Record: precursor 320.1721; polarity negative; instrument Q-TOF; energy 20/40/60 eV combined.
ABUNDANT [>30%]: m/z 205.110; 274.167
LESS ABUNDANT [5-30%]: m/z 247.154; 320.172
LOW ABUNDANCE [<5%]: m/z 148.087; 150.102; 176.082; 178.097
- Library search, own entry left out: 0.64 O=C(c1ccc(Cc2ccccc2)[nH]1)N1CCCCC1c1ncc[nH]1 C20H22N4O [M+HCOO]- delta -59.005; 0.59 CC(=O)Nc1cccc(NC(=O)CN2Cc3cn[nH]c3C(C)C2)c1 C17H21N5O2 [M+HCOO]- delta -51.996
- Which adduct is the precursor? [M+HCOO]-
- What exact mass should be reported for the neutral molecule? 275.1746
- Candidate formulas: C14H29NS2 (-0.9 ppm), C9H21F4N5 (+2.1 ppm), C14H21N5O (-2.6 ppm), C14H26FNOS (+7.2 ppm); 8 CHNOPSFCl formulas within 10 ppm
- Which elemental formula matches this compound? C14H21N5O
- Write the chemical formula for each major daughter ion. 274.167 C14H20N5O-, 247.154 C13H19N4O-, 205.110 C10H13N4O-
- Which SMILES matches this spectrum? C(#N)C(C)(C)CNC(=O)NCC1CCc2nccn2C1
- Name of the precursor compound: 3-(2-cyano-2,2-dimethylethyl)-1-({5H,6H,7H,8H-imidazo[1,2-a]pyridin-6-yl}methyl)urea
